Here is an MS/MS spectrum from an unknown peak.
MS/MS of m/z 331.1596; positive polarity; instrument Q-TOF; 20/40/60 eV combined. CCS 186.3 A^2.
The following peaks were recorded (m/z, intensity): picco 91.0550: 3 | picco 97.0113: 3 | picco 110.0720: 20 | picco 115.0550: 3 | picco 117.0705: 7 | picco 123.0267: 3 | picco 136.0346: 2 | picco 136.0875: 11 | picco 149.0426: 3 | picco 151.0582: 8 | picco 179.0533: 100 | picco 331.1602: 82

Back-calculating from [M+H]+, 331.1596 - 1.0073 yields a neutral mass of 330.1523 Da.
Mass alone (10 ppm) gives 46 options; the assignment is C17H22N4OS, error +2.7 ppm, RDBE 9.
Annotated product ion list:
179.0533 C10H11OS+, loss of C7H12N4
151.0582 C9H11S+, loss of C8H12N4O
136.0875 C7H10N3+, loss of C10H13NOS
110.0720 C5H8N3+, loss of C12H15NOS
97.0113 C5H5S+, loss of C12H18N4O
Substructure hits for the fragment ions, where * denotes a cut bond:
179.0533 *C(=O)c1csc2c1CCC(C)C2
151.0582 *c1csc2c1CCC(C)C2
136.0875 *C(C)c1nnc2n1CCC2
110.0720 *c1nnc2n1CCC2
Solution: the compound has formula C17H22N4OS and SMILES CC1CCc2c(C(=O)NC(C)c3nnc4n3CCC4)csc2C1.
